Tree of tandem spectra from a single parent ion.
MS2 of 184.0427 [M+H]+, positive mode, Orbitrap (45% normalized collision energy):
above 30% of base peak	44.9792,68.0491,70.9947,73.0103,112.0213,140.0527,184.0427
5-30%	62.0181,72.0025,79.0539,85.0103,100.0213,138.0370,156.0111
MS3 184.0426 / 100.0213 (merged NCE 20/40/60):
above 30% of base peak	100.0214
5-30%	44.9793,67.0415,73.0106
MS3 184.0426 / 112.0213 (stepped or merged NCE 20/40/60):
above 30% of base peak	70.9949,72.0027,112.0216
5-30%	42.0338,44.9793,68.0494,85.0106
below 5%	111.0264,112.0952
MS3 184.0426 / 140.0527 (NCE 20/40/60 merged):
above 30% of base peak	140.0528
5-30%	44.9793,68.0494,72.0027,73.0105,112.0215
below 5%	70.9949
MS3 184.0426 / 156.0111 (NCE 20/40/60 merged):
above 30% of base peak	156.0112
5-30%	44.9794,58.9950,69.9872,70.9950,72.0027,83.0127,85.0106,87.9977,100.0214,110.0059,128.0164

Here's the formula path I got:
C8H10NO2S+, minus C4H4O2 gives C4H6NS+
C8H10NO2S+, minus C3H4O2 gives C5H6NS+
C8H10NO2S+, minus CO2 gives C7H10NS+
C8H10NO2S+, minus C2H4 gives C6H6NO2S+
1. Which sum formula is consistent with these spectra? C8H9NO2S
2. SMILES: Cc1nc(C2CC2)sc1C(=O)O
